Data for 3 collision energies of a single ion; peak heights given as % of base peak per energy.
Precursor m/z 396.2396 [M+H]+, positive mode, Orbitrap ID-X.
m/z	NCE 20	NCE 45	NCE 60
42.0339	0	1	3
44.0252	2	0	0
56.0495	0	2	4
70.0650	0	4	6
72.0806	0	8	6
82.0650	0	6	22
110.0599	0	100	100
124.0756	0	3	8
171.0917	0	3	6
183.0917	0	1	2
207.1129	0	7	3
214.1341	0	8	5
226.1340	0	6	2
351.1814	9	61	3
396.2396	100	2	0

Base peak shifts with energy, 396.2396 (C22H30N5O2+) first, then 110.0599 (C6H8NO+) at the top of the ramp.
Question: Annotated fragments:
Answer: 351.1814 C20H23N4O2+, 110.0599 C6H8NO+, 82.0650 C5H8N+
Question: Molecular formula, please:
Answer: C22H29N5O2
Question: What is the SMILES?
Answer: CN(C)CCN1CC(C(=O)N2CCN(c3ccnc4ccccc34)CC2)CC1=O
